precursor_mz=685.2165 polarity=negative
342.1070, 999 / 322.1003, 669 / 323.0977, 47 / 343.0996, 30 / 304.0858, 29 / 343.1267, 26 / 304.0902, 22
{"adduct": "[2M-H]-", "formula": "C18H15F2N3O2", "smiles": "COc1cccc(-c2nc(C(=O)Nc3ccc(F)cc3F)c(C)[nH]2)c1", "name": "N-(2,4-difluorophenyl)-2-(3-methoxyphenyl)-5-methyl-1H-imidazole-4-carboxamide", "instrument": "Bruker timsTOF Pro 2", "collision_energy": "40 eV", "ccs": "267.9"}
